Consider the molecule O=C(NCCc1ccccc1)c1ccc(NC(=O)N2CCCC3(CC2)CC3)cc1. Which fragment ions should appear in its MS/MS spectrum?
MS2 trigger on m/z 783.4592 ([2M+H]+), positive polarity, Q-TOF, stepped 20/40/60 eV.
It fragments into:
126.128   6%, 146.024   5%, 267.113   13%, 271.145   4%, 392.234   100%
CCS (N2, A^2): 286.5
